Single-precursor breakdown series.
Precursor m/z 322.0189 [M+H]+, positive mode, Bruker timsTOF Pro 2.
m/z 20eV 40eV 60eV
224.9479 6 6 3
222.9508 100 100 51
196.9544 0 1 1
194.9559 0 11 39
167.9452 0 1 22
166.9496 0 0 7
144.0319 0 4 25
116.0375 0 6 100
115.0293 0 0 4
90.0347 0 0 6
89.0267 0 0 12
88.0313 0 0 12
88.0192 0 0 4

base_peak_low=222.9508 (C8H4BrN2O+); base_peak_high=116.0375 (C7H4N2+)
{"formula": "C13H12BrN3O2", "name": "4-bromo-N-[(1R,5S,6R)-3-oxabicyclo[3.1.0]hexan-6-yl]pyrazolo[1,5-a]pyridine-3-carboxamide", "smiles": "O=C(NC1C2COCC21)c1cnn2cccc(Br)c12"}
